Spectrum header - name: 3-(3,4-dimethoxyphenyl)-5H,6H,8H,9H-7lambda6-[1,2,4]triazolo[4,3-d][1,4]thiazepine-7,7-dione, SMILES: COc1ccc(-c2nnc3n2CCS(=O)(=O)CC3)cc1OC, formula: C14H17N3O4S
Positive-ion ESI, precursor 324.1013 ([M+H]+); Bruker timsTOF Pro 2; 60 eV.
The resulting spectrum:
s [>30%]: m/z 148.039; 186.103 [C11H12N3+]; 188.082 [C10H10N3O+]; 216.077 [C11H10N3O2+]; 242.093 [C13H12N3O2+]; 244.108 [C13H14N3O2+]
m [5-30%]: m/z 120.045; 159.080; 164.071; 174.062; 175.075; 214.097 [C12H12N3O+]
CCS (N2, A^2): 176.3
